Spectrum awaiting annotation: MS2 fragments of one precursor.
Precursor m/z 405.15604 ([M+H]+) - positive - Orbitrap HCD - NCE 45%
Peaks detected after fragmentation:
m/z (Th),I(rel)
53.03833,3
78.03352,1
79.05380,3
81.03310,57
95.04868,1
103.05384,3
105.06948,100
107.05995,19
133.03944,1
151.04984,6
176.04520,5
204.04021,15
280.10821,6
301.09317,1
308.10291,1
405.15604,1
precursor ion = C22H21N4O4+
fragments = 280.10821 C16H14N3O2+; 204.04021 C9H6N3O3+; 176.04520 C8H6N3O2+; 105.06948 C8H9+; 81.03310 C5H5O+
formula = C22H20N4O4
rdbe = 15
groups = amide; benzene ring; pyridine; furan; pyrimidine
smiles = O=C(Cn1c(=O)n(CCc2ccccc2)c(=O)c2ncccc21)NCc1ccco1
